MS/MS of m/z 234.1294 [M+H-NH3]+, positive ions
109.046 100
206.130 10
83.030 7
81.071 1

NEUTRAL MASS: 250.1481
CANDIDATE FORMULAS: C16H23Cl (-0.6 ppm), C14H19FN2O (+2.1 ppm), C11H20F2N2O2 (-2.4 ppm), C17H18N2 (+6.7 ppm), C7H16F2N8 (+8.3 ppm); 9 CHNOPSFCl formulas within 10 ppm
FORMULA: C14H19FN2O
SMILES: NC1CCCC(C(=O)NCc2cccc(F)c2)C1
INSTRUMENT: Bruker timsTOF Pro 2
COLLISION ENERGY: 40 eV
CCS: 153.1
